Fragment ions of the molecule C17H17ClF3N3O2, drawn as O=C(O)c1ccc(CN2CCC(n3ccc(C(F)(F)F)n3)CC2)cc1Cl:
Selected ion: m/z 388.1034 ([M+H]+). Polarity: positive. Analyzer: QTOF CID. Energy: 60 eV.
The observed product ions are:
Major: 169.005 [C8H6ClO2+], 141.010 [C7H6ClO+]
Moderate: 77.039 [C6H5+]
Minor: 125.016, 105.034 [C7H5O+]
